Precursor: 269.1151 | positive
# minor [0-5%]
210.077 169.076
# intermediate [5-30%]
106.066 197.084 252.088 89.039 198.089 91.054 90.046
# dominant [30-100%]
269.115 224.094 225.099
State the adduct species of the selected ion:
[M+H]+
Enter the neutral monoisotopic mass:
268.1073
Formula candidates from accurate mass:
C10H21FN2OS2 (-0.4 ppm), C15H15F3O (+1.2 ppm), C13H12N6O (+2.1 ppm), C11H17N4O2P (-4.1 ppm), C15H18F2S (-7.1 ppm); 25 CHNOPSFCl formulas within 10 ppm
Write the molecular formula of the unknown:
C13H12N6O
Diagnostic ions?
91.054 = benzyl/tropylium
Best-matching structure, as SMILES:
NC(=O)Cc1ccc(Nc2ncnc3[nH]ncc23)cc1
MS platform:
Bruker timsTOF Pro 2
CE:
20/40/60 eV combined
CCS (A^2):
157.7
